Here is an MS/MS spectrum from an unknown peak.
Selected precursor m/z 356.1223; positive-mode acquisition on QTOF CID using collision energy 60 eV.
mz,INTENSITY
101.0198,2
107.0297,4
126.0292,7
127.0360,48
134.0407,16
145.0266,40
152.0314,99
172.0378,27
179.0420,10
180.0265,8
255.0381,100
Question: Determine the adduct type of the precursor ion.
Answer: [M+H]+
Question: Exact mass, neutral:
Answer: 355.1144
Question: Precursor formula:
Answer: C16H17F3N3O3+
Question: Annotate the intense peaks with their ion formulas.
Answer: 255.0381 C11H6F3N2O2+; 179.0420 C9H5F2N2+; 145.0266 C7H4F3+
Question: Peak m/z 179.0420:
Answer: C9H5F2N2+
Question: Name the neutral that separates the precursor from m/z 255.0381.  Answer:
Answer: C5H11NO
Question: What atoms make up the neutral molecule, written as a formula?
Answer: C16H16F3N3O3
Question: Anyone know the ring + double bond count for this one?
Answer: 9
Question: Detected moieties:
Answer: amide, phenol, benzene ring, pyrazole, trifluoromethyl
Question: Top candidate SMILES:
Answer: O=C(NCC1CCOC1)c1nn(-c2ccccc2C(F)(F)F)cc1O
